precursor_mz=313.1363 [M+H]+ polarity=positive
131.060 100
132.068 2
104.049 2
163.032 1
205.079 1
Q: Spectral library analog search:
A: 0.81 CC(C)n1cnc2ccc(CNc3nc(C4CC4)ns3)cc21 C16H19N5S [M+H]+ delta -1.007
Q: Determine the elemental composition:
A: C18H20N2OS
Q: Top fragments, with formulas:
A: 131.060 C8H7N2+
Q: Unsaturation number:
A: 10
Q: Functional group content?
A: thioether; benzene ring; imidazole
Q: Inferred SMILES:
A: C(CCOc1cccc(C)c1)SCc1nc2ccccc2[nH]1
Q: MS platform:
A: Orbitrap ID-X
Q: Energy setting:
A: NCE 45
